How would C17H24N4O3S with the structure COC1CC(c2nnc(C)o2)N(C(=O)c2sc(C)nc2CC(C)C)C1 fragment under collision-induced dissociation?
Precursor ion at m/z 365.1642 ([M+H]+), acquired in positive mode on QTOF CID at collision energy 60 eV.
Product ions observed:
77.040 = 28;
79.056 = 32;
84.999 = 21;
85.012 = 11;
97.011 = 9 [C5H5S+];
99.027 = 10;
107.050 = 11;
112.023 = 28 [C5H6NS+];
113.033 = 64;
123.027 = 74 [C7H7S+];
138.038 = 21 [C7H8NS+];
139.043 = 11;
140.017 = 35 [C6H6NOS+];
140.054 = 40 [C7H10NS+];
141.041 = 17;
154.069 = 15 [C8H12NS+];
156.085 = 11 [C8H14NS+];
164.053 = 100 [C9H10NS+];
182.015 = 17;
182.065 = 28 [C9H12NOS+]
